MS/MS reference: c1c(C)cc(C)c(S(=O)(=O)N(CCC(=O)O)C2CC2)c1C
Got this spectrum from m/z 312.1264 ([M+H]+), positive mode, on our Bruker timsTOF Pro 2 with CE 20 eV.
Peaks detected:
mz 70.0656 intens 350 "C4H8N+"
mz 84.0809 intens 123 "C5H10N+"
mz 110.0607 intens 159 "C6H8NO+"
mz 119.0864 intens 956 "C9H11+"
mz 128.0715 intens 494 "C6H10NO2+"
mz 129.0792 intens 338 "C6H11NO2+"
mz 139.0582 intens 131 "C8H11S+"
mz 167.0526 intens 119 "C9H11OS+"
mz 183.0476 intens 593 "C9H11O2S+"
mz 252.1056 intens 1000 "C13H18NO2S+"
CCS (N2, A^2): 162.3
